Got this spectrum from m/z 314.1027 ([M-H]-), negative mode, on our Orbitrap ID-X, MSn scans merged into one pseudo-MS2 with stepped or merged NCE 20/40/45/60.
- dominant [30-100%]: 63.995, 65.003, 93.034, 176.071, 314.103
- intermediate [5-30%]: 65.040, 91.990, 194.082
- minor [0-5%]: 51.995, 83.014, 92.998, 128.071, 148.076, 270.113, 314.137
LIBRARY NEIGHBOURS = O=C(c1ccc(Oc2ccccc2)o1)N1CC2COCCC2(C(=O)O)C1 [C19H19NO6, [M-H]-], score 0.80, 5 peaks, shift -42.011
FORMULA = C17H17NO5
FRAGMENTS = 176.071 C10H10NO2-, 93.034 C6H5O-, 63.995 C4O-
GROUPS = carboxylic acid, amide, benzene ring, piperidine, furan
SMILES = O=C(O)C1CCN(C(=O)c2ccc(Oc3ccccc3)o2)CC1
